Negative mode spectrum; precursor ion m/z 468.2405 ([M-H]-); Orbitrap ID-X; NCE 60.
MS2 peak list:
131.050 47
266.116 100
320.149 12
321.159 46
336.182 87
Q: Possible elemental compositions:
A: C28H31N5O2 (0.0 ppm), C14H34F3N7O7 (+1.3 ppm), C16H34F2N9O3P (-2.7 ppm); 54 CHNOPSFCl formulas within 5 ppm
Q: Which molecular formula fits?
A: C28H31N5O2
Q: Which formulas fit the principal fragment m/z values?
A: 336.182 C19H22N5O-; 131.050 C9H7O-
Q: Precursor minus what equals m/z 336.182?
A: C9H8O
Q: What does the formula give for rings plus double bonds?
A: 16
Q: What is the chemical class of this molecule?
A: Pyrrolopyrimidines
Q: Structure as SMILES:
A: CC1(C)C(=O)N(C2CCc3c(O)cccc32)c2nc(Nc3cccc(CN4CCCC4)c3)ncc21
